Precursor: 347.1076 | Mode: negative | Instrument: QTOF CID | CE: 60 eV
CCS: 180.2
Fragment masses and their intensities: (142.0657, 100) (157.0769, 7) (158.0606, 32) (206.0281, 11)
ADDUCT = [M-H]-
NEUTRAL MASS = 348.1144
CANDIDATE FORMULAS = C17H20N2O4S (+1.4 ppm), C14H27ClF2OS2 (-3.2 ppm), C13H24F3O3PS (+3.7 ppm), C22H17FO3 (-3.7 ppm), C9H16F4N6O4 (-5.9 ppm); 92 CHNOPSFCl formulas within 10 ppm
FORMULA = C17H20N2O4S
SMILES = c1cc2cccc(S(=O)(=O)N3CCC(C(=O)O)C3CC)c2nc1C
NAME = 2-ethyl-1-[(2-methylquinolin-8-yl)sulfonyl]pyrrolidine-3-carboxylic acid
